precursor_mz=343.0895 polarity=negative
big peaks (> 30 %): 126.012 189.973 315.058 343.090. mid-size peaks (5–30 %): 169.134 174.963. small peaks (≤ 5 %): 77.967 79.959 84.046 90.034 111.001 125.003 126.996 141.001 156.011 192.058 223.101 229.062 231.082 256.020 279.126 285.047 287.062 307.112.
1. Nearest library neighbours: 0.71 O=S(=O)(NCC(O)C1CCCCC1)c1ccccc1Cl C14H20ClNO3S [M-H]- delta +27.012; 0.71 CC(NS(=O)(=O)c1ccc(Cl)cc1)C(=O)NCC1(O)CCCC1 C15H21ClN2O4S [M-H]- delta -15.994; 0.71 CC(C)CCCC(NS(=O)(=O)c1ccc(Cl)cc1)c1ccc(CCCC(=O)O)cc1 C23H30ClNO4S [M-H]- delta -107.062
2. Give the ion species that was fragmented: [M-H]-
3. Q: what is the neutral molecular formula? C15H21ClN2O3S
4. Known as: 2-chloro-N-[(1R,2S)-2-(3-hydroxypyrrolidin-1-yl)cyclopentyl]benzene-1-sulfonamide
5. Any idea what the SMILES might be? O=S(=O)(NC1CCCC1N1CCC(O)C1)c1ccccc1Cl
6. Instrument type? Bruker timsTOF Pro 2
7. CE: 40 eV
8. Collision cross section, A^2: 174.7
